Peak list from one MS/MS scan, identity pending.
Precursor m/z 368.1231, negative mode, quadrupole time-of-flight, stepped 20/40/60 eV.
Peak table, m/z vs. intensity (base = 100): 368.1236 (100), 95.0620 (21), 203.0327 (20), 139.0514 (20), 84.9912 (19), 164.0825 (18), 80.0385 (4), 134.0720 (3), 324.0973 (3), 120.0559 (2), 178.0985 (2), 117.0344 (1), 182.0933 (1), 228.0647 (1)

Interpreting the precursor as [M-H]- gives M = 368.1231 + 1.0073, i.e. 369.1304 Da.
Candidates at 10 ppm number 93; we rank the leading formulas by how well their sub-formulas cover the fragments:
C17H18F3N3O3 +0.9 ppm, 100%
C12H16FN9O4 -1.5 ppm, 100%
C15H15N9O3 +1.6 ppm, 100%
C14H19F4N3O4 -2.1 ppm, 100%
C13H20N7O4P -2.9 ppm, 100%
In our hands C17H18F3N3O3 and C15H15N9O3 covered the product ions equally; we went with C17H18F3N3O3 (+0.9 ppm, RDBE 9).
The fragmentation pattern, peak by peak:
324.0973 C15H13F3N3O2-, loss of C2H4O
203.0327 C9H6F3O2-, loss of C8H11N3O
164.0825 C8H10N3O-, loss of C9H7F3O2
134.0720 C7H8N3-, loss of C10H9F3O3
95.0620 C5H7N2-, loss of C12H10F3NO3
84.9912 CF3O-, loss of C16H17N3O2
80.0385 C4H4N2-, loss of C13H13F3NO3
The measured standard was 4-(4-ethyl-1H-imidazole-5-carbonyl)-2-[3-(trifluoromethoxy)phenyl]morpholine (C17H18F3N3O3), SMILES CCc1nc[nH]c1C(=O)N1CCOC(c2cccc(OC(F)(F)F)c2)C1.
